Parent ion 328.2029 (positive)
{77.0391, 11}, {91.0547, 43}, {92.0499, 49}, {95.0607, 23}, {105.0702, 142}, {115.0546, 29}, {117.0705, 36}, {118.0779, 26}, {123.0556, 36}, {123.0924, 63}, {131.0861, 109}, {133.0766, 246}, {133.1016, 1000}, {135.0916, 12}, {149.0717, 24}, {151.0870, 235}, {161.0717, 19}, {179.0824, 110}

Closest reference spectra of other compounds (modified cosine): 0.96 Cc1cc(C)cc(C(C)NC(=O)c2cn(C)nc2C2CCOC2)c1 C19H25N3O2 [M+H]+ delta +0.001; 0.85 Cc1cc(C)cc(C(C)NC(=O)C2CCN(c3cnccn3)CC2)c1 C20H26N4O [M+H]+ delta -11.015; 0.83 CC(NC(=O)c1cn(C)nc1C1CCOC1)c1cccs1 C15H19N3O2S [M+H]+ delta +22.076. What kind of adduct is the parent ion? [M+H]+. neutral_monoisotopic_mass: 327.1947. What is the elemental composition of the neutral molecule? C19H25N3O2. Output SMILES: Cc1cccc(C(C)NC(=O)c2cn(C)nc2C2CCOC2)c1C. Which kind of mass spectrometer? Bruker timsTOF Pro 2. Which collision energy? 40 eV. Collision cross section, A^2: 180.9.
